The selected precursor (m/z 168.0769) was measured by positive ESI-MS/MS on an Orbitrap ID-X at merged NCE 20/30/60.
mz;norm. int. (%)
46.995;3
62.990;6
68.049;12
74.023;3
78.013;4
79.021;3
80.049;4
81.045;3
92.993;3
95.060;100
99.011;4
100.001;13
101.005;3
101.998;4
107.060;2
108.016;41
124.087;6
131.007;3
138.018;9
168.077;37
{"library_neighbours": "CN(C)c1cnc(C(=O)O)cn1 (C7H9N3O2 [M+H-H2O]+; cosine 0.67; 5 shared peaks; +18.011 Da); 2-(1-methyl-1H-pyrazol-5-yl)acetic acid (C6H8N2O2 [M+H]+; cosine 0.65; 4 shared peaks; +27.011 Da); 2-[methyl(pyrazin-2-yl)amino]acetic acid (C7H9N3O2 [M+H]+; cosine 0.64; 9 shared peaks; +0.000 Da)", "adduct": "[M+H]+", "neutral_mass": "167.0695", "formula": "C7H9N3O2", "precursor_ion": "C7H10N3O2+", "neutral_losses": "CO2 (carbon dioxide) to 124.087", "rdbe": "5", "class": "Amino acids, peptides, and analogues", "np_class": "Alkaloids > Histidine alkaloids > Imidazole alkaloids", "name": "Spinacine", "smiles": "O=C(O)C1Cc2nc[nH]c2CN1", "reported_from": "Panax ginseng"}
